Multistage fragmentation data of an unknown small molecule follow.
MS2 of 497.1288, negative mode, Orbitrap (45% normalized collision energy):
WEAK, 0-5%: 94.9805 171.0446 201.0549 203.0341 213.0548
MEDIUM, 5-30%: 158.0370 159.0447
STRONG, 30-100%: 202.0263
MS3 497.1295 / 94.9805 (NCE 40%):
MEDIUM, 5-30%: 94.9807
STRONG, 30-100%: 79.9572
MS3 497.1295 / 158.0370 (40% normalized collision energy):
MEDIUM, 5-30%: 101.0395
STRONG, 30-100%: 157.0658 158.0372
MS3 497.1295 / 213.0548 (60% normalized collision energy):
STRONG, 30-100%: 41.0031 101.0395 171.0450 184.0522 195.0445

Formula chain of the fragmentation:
C22H25O13-, minus C12H19O11 gives C10H6O2-
C22H25O13-, minus C9H16O10 gives C13H9O3-
adduct: [M-H]-
formula: C22H26O13
class: Organooxygen compounds / Carbohydrates and carbohydrate conjugates
smiles: O=C(O)c1cc(OC2OC(COC3OCC(O)C(O)C3O)C(O)C(O)C2O)c2ccccc2c1O
